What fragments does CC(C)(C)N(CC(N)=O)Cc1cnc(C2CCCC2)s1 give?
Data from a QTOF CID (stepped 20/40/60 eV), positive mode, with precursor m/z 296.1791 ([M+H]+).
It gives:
idx	m/z	norm. int. %
1	77.039	5
2	79.055	8
3	98.007	44
4	100.022	4
5	124.022	7
6	132.082	5
7	149.043	6
8	154.069	17
9	166.069	100
10	168.066	6
11	240.117	5
12	296.179	10
CCS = 172.8
